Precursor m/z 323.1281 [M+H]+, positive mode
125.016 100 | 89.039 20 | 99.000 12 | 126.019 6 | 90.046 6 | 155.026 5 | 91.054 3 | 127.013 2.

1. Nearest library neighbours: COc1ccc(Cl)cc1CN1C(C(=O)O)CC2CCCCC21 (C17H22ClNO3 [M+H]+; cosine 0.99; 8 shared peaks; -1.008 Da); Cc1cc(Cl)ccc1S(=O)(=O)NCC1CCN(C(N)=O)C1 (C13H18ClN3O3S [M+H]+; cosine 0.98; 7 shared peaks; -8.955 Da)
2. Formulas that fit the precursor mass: C8H18F4N6OS (+2.9 ppm), C15H19ClN4O2 (+3.6 ppm), C21H19FS (+5.2 ppm), C11H17F3N6S (+6.4 ppm); 59 CHNOPSFCl formulas within 10 ppm
3. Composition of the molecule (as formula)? C15H19ClN4O2
4. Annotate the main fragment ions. 155.026 C8H8ClO+, 125.016 C7H6Cl+, 99.000 C5H4Cl+, 89.039 C7H5+
5. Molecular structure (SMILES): COc1cc(Cl)ccc1CN1CCC(O)(Cn2ccnn2)C1
6. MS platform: Bruker timsTOF Pro 2
7. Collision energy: 60 eV
8. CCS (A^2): 171.1
